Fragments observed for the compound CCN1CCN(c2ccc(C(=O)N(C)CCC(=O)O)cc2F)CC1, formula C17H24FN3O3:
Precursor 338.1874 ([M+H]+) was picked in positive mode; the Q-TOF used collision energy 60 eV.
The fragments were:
m/e | 89.0394 | 109.0454 | 116.0500 | 123.0246 | 135.0484 | 136.0560 | 137.0612 | 138.0707 | 150.0353 | 164.0509 | 195.0934 | 267.1147
Relative | 12 | 35 | 35 | 17 | 24 | 48 | 85 | 20 | 21 | 100 | 23 | 25
ion | - | C7H6F+ | C8H6N+ | C7H4FO+ | C8H6FN+ | C8H7FN+ | - | C8H9FN+ | C8H5FNO+ | C9H7FNO+ | C10H12FN2O+ | C13H16FN2O3+
CCS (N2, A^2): 191.7
